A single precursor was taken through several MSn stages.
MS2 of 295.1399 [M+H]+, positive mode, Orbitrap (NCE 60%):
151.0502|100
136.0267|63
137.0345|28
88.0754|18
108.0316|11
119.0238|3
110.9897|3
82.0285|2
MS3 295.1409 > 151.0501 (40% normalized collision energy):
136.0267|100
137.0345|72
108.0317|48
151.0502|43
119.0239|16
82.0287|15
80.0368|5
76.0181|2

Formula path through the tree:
C13H19N4O4+ -(C6H12N2O2)-> C7H7N2O2+
Formula	C13H18N4O4
Smiles	COc1ccc(NC(=O)NCC(=O)N2CCOCC2)cn1
